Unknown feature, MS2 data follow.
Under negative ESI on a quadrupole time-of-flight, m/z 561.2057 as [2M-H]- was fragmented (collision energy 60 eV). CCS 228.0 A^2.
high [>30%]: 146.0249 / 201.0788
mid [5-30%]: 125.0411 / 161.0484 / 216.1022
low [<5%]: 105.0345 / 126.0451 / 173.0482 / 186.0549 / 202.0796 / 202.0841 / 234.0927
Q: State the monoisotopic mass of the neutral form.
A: 281.1063
Q: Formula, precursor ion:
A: C28H31F2N2O8-
Q: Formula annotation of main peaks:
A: 216.1022 C13H14NO2-, 161.0484 C9H7NO2-, 146.0249 C8H4NO2-, 125.0411 C7H6FO-, 105.0345 C7H5O-
Q: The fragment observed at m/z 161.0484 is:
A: C9H7NO2-
Q: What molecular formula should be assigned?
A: C14H16FNO4
Q: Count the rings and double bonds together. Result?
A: 7
Q: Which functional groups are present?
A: carboxylic acid, amide, methoxy, benzene ring, aryl fluoride
Q: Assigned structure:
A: COc1ccc(C(=O)N(CC(=O)O)CC2CC2)c(F)c1
